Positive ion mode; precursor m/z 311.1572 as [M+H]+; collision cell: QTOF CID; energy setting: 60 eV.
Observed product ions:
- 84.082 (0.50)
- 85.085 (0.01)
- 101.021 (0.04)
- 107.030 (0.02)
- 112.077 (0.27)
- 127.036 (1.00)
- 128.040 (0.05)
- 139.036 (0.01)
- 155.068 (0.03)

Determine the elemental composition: C16H20F2N2O2. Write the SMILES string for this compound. C1CCCC(=O)N1CC(=O)NC(C)(C)c1ccc(F)c(F)c1. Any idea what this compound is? N-[2-(3,4-difluorophenyl)propan-2-yl]-2-(2-oxopiperidin-1-yl)acetamide.
